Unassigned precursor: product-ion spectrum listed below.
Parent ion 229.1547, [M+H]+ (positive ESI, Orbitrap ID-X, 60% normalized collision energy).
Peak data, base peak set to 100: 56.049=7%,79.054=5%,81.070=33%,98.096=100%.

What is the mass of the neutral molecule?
228.1474
Any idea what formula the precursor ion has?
C11H21N2O3+
Main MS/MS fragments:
98.096 C6H12N+; 81.070 C6H9+; 56.049 C3H6N+
Formula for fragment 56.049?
C3H6N+
Neutral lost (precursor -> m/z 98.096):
C5H9NO3
Give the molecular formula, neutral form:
C11H20N2O3
What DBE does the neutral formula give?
3
Functional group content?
carboxylic acid, urea
Enter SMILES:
C(=O)(NC(C)C)NC1(C(=O)O)CCCCC1
